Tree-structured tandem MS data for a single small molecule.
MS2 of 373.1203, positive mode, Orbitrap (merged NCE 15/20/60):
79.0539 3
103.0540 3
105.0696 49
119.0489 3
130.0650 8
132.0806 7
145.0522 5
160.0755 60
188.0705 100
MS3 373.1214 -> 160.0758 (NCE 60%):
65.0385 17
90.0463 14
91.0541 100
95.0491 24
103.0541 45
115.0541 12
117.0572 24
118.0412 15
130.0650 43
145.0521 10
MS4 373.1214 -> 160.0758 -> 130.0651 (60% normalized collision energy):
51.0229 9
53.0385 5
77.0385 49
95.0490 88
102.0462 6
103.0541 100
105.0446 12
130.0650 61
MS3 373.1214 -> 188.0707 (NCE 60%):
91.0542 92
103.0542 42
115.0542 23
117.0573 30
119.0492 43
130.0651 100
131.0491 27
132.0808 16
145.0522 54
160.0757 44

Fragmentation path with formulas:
C19H21N2O4S+ -(C9H11NO3S)-> C10H10NO+ -(CH2O)-> C9H8N+
C19H21N2O4S+ -(C8H11NO2S)-> C11H10NO2+
{"adduct": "[M+H]+", "formula": "C19H20N2O4S", "smiles": "Cc1ccccc1CS(=O)(=O)NC(=O)CN1CCc2ccccc2C1=O"}
